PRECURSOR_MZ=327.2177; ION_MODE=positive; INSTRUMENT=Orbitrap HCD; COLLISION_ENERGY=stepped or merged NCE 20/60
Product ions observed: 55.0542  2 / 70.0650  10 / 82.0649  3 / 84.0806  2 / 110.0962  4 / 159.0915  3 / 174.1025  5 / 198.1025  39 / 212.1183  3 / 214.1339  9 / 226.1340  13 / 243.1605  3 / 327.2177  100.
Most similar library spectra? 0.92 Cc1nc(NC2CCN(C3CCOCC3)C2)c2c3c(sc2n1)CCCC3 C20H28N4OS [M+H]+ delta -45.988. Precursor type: [M+H]+. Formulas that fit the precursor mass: C9H24F2N10O (+0.5 ppm), C19H34S2 (+0.7 ppm), C19H26N4O (-0.7 ppm), C12H23FN10 (+4.0 ppm); 11 CHNOPSFCl formulas within 5 ppm. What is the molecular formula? C19H26N4O. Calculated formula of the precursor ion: C19H27N4O+. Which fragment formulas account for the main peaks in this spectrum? 243.1605 C14H19N4+; 226.1340 C14H16N3+; 214.1339 C13H16N3+; 198.1025 C12H12N3+; 174.1025 C10H12N3+; 159.0915 C10H11N2+; 110.0962 C7H12N+; 70.0650 C4H8N+. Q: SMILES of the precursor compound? Cc1cc(C)c2ccc(NC3CCN(C4CCOCC4)C3)nc2n1.
